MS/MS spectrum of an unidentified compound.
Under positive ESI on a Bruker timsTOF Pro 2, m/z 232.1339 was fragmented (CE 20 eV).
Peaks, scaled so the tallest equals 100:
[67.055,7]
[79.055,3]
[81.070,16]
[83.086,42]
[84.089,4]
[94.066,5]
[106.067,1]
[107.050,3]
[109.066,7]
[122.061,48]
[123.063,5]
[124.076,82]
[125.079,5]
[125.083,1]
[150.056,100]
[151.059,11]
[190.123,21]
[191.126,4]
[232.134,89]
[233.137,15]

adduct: [M+H-H2O]+
formula: C14H19NO3
smiles: Cc1cccc(NC(=O)CC2(O)CCCC2)c1O
